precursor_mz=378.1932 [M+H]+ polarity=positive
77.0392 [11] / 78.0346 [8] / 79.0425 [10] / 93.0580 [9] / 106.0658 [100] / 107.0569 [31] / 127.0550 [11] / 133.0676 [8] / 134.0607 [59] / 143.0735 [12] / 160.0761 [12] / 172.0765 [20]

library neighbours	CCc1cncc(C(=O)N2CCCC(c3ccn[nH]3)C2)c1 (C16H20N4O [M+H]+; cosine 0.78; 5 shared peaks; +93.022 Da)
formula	C21H23N5O2
fragments	172.0765 C11H10NO+, 160.0761 C10H10NO+, 134.0607 C8H8NO+, 106.0658 C7H8N+, 93.0580 C6H7N+, 79.0425 C5H5N+, 78.0346 C5H4N+, 77.0392 C6H5+
groups	amide, benzene ring, pyridine
smiles	CCOc1ccc(-c2cn(C3CN(C(=O)CCc4cccnc4)C3)nn2)cc1
instrument	Bruker timsTOF Pro 2
collision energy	60 eV
ccs	193.8
